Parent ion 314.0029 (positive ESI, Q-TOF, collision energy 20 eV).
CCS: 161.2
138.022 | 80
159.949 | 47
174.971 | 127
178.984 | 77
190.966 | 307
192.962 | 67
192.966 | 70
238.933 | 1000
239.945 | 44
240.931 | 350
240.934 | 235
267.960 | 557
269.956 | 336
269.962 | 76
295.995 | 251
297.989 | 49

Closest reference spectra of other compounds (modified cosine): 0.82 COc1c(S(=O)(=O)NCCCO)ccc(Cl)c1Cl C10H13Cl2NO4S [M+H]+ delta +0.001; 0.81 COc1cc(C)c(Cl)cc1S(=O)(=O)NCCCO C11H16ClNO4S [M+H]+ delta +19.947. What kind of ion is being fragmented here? [M+H]+. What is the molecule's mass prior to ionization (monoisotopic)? 312.9942. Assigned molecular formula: C10H13Cl2NO4S. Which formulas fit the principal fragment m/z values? 295.995 C10H12Cl2NO3S+; 267.960 C8H8Cl2NO3S+; 238.933 C7H5Cl2O3S+; 174.971 C7H5Cl2O+; 138.022 C3H8NO3S+. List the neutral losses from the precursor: H2O (water) to 295.995. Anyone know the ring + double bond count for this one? 4. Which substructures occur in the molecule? alcohol, methoxy, sulfonamide, benzene ring, aryl chloride. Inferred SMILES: COc1c(S(=O)(=O)NCC(C)O)ccc(Cl)c1Cl.
